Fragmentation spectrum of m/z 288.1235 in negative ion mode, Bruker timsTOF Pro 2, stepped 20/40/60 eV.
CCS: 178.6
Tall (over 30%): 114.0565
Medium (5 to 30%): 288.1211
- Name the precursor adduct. [M-H]-
- Mass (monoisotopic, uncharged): 289.1314
- Write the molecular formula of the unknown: C16H19NO4
- Identify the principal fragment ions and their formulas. 114.0565 C5H8NO2-
- Structural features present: carboxylic acid, amide, benzene ring, pyrrolidine
- Give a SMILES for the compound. O=C(O)C1CCCN1C(=O)CC1OCCc2ccccc21
